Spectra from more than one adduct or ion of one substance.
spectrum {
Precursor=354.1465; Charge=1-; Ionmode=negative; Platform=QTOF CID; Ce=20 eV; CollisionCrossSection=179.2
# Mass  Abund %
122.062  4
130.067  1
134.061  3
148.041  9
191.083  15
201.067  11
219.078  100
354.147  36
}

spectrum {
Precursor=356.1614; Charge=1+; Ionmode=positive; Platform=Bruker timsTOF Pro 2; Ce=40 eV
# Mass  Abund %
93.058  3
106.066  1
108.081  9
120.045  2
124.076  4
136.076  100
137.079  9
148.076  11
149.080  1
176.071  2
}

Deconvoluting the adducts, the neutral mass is 355.1538 from 354.1465 as [M-H]-, 355.1541 from 356.1614 as [M+H]+.
FORMULA: C19H21N3O4
FRAGMENTS: from the [M-H]- precursor, 219.078 C11H11N2O3-, 201.067 C11H9N2O2-, 191.083 C10H11N2O2-, 148.041 C8H6NO2-, 122.062 C7H8NO-
SMILES: Cc1cc(C)c(CNC(=O)CN2C(=O)C(C)Oc3ccccc32)c(=O)[nH]1
